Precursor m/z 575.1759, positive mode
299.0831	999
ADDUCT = [2M+Na]+
FORMULA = C14H16N2O2S
INSTRUMENT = Bruker timsTOF Pro 2
COLLISION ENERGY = 20 eV
CCS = 247.2
